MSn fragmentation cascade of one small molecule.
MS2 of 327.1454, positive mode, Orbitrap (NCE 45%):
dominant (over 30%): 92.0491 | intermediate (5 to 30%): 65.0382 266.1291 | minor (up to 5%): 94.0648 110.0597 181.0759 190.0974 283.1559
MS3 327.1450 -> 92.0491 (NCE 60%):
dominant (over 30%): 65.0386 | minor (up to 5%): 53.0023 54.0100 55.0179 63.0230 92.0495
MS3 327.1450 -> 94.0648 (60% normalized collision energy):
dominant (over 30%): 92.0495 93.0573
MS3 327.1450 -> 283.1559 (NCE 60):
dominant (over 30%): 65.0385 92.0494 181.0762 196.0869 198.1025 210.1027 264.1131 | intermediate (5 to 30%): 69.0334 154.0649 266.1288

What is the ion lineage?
C17H19N4O3+ -(C11H13N3O3)-> C6H6N+
C17H19N4O3+ -(C11H11N3O3)-> C6H8N+
C17H19N4O3+ -(CO2)-> C16H19N4O+
{"adduct": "[M+H]+", "formula": "C17H18N4O3", "smiles": "O=C(NCc1ccnc(N2CCCC2=O)c1)OCc1cccnc1"}
